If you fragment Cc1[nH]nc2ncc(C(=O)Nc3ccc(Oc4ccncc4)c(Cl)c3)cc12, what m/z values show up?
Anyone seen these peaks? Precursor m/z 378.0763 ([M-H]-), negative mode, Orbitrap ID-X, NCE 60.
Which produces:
41.9981 4
94.0293 4
106.0405 2
132.0561 10
166.9772 3
167.9851 100
299.0334 2
300.0414 9
